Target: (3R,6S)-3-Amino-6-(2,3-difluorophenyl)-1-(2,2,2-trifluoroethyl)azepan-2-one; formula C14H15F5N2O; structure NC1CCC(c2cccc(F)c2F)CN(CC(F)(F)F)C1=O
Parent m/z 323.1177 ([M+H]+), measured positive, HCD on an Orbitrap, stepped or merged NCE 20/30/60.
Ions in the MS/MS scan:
323.118 = 0.868; 278.097 = 0.892; 250.065 = 0.083; 196.093 = 1.000; 168.062 = 0.130; 164.043 = 0.044; 153.051 = 0.484; 138.052 = 0.053; 133.045 = 0.078; 127.035 = 0.184; 112.037 = 0.159; 110.021 = 0.047
